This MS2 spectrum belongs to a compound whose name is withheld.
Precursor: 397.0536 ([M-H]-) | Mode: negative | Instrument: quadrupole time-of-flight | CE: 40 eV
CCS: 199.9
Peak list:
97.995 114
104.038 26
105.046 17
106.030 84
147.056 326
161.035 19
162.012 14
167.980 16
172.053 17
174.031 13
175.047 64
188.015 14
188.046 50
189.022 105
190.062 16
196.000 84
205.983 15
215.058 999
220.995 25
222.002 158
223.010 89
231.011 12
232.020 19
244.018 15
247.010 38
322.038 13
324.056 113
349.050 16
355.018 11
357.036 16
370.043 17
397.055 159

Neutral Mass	398.0604
Precursor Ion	C19H14ClN4O2S-
Fragments	223.010 C10H8ClN2S-; 188.046 C9H6N3O2-; 175.047 C10H9NS-; 147.056 C8H7N2O-; 97.995 C3H2N2S-
Formula	C19H15ClN4O2S
Rdbe	14
Groups	amide, benzene ring, pyridine, thiazole, aryl chloride
Smiles	Cc1cc(C(=O)Nc2ncc(Cc3cccc(Cl)c3)s2)c2c(C)noc2n1
